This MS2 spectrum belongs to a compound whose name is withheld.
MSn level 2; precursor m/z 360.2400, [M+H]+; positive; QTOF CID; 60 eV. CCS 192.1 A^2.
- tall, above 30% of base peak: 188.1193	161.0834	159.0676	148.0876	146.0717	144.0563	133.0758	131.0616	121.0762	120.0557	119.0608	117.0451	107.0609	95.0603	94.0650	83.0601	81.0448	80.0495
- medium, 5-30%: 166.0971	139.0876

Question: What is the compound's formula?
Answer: C19H29N5O2
Question: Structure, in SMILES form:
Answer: COCCn1cc(C2OCCC2NCc2ccnn2C2CCCC2)cn1
